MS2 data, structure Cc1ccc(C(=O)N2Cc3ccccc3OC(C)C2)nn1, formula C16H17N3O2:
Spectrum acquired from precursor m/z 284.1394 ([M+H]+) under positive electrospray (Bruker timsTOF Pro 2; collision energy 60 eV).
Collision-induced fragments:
strong (>30%): 120.0568 [C6H6N3+] 95.0615 [C5H7N2+] 93.0457 [C5H5N2+] 77.0397 [C6H5+]
medium (5-30%): 160.0878 [C9H10N3+] 123.0928 121.0405 [C6H5N2O+] 107.0500 [C7H7O+]
Collision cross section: 163.4
